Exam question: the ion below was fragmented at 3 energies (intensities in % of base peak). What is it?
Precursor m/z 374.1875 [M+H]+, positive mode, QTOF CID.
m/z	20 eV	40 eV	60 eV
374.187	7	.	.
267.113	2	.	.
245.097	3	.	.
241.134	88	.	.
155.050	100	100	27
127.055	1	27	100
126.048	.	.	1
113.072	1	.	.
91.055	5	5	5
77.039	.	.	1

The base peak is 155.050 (C11H7O+) when the collision energy is low and 127.055 (C10H7+) when it is high.
What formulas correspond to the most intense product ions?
241.134 C15H17N2O+, 155.050 C11H7O+, 127.055 C10H7+
Based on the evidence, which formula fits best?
C23H23N3O2
Propose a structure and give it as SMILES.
O=C(NCc1ccccc1)N1CCN(C(=O)c2ccc3ccccc3c2)CC1
Name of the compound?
N-benzyl-4-(naphthalene-2-carbonyl)piperazine-1-carboxamide
